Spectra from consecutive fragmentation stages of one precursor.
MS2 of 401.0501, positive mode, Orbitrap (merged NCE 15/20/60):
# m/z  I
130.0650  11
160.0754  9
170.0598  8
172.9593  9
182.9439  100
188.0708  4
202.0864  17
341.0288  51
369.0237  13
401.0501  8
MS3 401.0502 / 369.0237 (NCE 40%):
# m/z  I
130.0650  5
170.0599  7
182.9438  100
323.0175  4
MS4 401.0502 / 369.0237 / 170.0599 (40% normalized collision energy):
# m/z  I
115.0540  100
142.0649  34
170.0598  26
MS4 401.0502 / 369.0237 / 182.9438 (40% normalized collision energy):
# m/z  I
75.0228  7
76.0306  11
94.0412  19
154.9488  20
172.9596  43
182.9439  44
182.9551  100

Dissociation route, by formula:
C19H18BrN2O3+, minus CH4O gives C18H14BrN2O2+, minus C7H6BrNO gives C11H8NO+
C19H18BrN2O3+, minus CH4O gives C18H14BrN2O2+, minus C11H10N2O gives C7H4BrO+
Adduct	[M+H]+
Formula	C19H17BrN2O3
Smiles	COC(=O)C(Cc1c[nH]c2ccccc12)NC(=O)c1ccc(Br)cc1
